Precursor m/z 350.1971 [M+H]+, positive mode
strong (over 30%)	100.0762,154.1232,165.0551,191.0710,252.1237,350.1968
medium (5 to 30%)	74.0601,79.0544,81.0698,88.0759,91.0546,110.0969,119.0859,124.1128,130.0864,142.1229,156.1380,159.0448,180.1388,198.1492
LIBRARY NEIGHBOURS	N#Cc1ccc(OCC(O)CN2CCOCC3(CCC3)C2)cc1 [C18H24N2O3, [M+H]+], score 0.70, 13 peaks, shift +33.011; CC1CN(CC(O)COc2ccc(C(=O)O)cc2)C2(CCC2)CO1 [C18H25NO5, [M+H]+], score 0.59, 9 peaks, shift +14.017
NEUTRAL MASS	349.1889
FORMULA	C19H27NO5
PRECURSOR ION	C19H28NO5+
SMILES	COC(=O)c1ccc(OCC(O)CN2CCOC3CCCCC32)cc1
INSTRUMENT	Bruker timsTOF Pro 2
COLLISION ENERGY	40 eV
CCS	188.2
